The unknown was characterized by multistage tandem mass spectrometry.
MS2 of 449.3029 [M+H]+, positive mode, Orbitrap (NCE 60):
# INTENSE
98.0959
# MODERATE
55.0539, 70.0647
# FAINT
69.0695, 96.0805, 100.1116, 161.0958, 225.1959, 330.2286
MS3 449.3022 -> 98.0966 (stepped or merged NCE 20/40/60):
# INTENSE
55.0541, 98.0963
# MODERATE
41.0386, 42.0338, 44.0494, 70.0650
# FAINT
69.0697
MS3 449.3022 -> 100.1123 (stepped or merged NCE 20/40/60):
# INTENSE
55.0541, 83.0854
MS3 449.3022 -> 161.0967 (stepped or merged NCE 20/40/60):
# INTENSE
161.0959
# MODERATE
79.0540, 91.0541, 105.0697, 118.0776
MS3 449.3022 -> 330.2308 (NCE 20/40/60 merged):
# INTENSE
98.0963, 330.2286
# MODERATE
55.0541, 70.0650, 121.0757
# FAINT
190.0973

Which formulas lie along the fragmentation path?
C26H37N6O+ -(C20H25N5O)-> C6H12N+
C26H37N6O+ -(C20H23N5O)-> C6H14N+
C26H37N6O+ -(C8H9N)-> C18H28N5O+
Q: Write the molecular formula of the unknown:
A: C26H36N6O
Q: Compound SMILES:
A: CN1CCC(N2CCN(C(=O)c3ccnc(N4CCNC(c5ccccc5)C4)c3)CC2)CC1
Q: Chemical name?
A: 1-{4-[4-(1-METHYLPIPERIDIN-4-YL)PIPERAZINE-1-CARBONYL]PYRIDIN-2-YL}-3-PHENYLPIPERAZINE
